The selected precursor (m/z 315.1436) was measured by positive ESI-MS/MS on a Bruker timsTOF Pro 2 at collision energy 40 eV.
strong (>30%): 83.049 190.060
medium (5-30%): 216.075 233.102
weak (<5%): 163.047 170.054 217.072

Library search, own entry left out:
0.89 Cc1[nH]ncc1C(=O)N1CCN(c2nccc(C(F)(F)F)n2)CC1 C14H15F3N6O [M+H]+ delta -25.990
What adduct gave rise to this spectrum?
[M+H]+
Give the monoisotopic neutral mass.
314.1354
Possible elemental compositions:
C15H22O7 (-0.7 ppm), C11H18F4N4O2 (-0.8 ppm), C14H17F3N4O (+2.8 ppm), C17H16F2N4 (+6.4 ppm); 41 CHNOPSFCl formulas within 10 ppm
Candidate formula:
C14H17F3N4O
Main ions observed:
233.102 C9H12F3N4+, 216.075 C9H9F3N3+, 190.060 C7H7F3N3+, 83.049 C5H7O+
Common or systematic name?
2-[4-(2-methylcyclopropanecarbonyl)piperazin-1-yl]-4-(trifluoromethyl)pyrimidine
Translate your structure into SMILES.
CC1CC1C(=O)N1CCN(c2nccc(C(F)(F)F)n2)CC1
